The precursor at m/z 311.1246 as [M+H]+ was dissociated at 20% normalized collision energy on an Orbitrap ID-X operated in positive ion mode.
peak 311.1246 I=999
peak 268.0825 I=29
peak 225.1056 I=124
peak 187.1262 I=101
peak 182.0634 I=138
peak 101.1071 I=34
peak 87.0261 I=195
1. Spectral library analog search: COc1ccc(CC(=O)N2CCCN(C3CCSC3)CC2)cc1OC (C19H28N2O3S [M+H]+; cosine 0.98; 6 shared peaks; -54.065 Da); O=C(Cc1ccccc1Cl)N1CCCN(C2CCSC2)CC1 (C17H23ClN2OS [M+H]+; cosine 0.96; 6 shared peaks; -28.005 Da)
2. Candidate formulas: C15H22N2OS2 (-0.1 ppm), C12H23O7P (-2.6 ppm), C12H20F2N2O3S (+3.4 ppm); 23 CHNOPSFCl formulas within 5 ppm
3. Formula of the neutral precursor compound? C15H22N2OS2
4. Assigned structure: O=C(Cc1ccsc1)N1CCCN(C2CCSC2)CC1
